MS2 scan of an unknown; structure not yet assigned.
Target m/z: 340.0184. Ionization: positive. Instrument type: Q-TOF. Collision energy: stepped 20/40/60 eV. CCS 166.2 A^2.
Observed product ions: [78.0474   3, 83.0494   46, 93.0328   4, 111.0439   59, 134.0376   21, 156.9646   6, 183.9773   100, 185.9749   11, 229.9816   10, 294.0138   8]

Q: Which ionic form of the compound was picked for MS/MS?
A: [M+H]+
Q: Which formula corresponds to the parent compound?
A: C14H14BrNO4
Q: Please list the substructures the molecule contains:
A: carboxylic acid, amide, benzene ring, aryl bromide
Q: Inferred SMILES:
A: O=C(NC(C(=O)O)c1ccccc1Br)C1C2COCC21
